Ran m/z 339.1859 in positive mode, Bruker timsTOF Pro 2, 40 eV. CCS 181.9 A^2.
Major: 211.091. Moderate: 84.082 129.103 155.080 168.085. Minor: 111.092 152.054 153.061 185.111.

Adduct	[M+H]+
Formula	C16H26N4O2S
Smiles	C1CCNC(=O)C(NC(=O)NCCc2nc(C(C)(C)C)cs2)C1
